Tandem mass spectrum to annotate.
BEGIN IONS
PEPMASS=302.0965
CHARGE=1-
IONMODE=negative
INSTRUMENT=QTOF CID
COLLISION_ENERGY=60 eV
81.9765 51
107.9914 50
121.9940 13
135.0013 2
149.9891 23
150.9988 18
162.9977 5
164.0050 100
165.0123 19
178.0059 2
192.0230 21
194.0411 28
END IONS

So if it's [M-H]-, the molecule itself is 302.0965 + 1.0073 = 303.1038 Da.
45 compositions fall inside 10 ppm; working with C15H17N3O2S (-1.2 ppm; RDBE 9).
Interpretation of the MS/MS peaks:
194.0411 C8H8N3OS-, loss of C7H8O
192.0230 C8H6N3OS-, loss of C7H10O
165.0123 C7H5N2OS-, loss of C8H11NO
164.0050 C7H4N2OS-, loss of C8H12NO
150.9988 C6H3N2OS-, loss of C9H13NO
149.9891 C6H2N2OS-, loss of C9H14NO
121.9940 C5H2N2S-, loss of C10H14NO2
Correct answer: CN(Cc1nc2ccsc2c(=O)[nH]1)C(=O)CC1C=CCC1 with formula C15H17N3O2S
